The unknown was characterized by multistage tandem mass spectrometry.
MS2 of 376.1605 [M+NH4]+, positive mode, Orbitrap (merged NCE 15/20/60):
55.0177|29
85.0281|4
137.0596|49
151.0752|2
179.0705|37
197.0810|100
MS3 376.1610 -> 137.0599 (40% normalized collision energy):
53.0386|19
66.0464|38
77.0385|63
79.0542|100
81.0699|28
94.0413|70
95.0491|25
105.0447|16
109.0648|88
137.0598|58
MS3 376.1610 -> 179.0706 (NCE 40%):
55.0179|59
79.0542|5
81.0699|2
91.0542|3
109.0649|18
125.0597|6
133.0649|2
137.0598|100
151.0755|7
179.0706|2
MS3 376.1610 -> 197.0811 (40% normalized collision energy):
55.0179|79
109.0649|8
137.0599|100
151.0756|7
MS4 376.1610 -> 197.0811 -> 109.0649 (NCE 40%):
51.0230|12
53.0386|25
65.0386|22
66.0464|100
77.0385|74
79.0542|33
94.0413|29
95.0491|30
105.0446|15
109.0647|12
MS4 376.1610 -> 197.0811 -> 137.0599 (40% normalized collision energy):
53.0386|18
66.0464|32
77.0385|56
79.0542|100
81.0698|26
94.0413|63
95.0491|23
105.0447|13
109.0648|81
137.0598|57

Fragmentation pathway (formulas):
C16H26NO9+ -(C8H17NO7)-> C8H9O2+
C16H26NO9+ -(C6H15NO6)-> C10H11O3+
C16H26NO9+ -(C6H13NO5)-> C10H13O4+ -(C3H4O3)-> C7H9O+
C16H26NO9+ -(C6H13NO5)-> C10H13O4+ -(C2H4O2)-> C8H9O2+
{"formula": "C16H22O9", "smiles": "COc1ccc(CCC(=O)O)c(OC2OC(CO)C(O)C(O)C2O)c1"}
